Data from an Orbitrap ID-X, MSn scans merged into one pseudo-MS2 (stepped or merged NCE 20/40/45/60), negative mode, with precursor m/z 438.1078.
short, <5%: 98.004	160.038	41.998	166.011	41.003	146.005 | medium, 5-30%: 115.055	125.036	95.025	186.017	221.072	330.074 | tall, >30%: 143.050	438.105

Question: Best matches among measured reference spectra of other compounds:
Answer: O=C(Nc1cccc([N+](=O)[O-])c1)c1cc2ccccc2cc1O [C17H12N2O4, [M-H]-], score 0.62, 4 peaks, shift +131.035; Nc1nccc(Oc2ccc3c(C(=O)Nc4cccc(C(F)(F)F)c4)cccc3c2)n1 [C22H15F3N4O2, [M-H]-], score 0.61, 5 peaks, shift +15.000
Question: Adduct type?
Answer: [M-H]-
Question: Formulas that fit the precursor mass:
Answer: C10H24ClF2N9O2S2 (0.0 ppm), C14H27F2NO8S2 (+1.1 ppm), C17H24ClF2N3O4S (+1.5 ppm), C23H16F3N3O3 (+1.6 ppm), C16H24F6NO2PS (-4.3 ppm); 122 CHNOPSFCl formulas within 5 ppm
Question: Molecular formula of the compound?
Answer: C23H16F3N3O3
Question: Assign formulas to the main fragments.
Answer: 143.050 C10H7O-; 125.036 C5H5N2O2-; 115.055 C9H7-
Question: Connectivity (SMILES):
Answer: O=C(Nc1cccc(C(F)(F)F)c1)c1cccc2cc(Oc3cc(CO)ncn3)ccc12
